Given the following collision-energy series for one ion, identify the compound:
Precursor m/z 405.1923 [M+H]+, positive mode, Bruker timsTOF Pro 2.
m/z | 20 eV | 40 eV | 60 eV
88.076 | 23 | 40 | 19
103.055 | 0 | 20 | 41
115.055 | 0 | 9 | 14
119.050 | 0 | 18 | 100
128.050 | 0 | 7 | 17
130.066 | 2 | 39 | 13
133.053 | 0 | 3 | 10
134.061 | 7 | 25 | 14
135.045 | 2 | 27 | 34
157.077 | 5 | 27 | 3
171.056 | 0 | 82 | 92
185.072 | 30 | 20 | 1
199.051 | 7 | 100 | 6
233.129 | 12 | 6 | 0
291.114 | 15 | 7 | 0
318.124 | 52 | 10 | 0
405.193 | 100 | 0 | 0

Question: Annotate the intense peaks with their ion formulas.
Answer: 318.124 C19H16N3O2+; 291.114 C18H15N2O2+; 199.051 C11H7N2O2+; 185.072 C11H9N2O+; 171.056 C10H7N2O+; 157.077 C10H9N2+; 130.066 C9H8N+; 128.050 C9H6N+
Question: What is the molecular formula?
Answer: C23H24N4O3
Question: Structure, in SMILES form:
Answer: COc1ccc(-c2nc(C#N)c(NCC(c3ccccc3)N3CCOCC3)o2)cc1
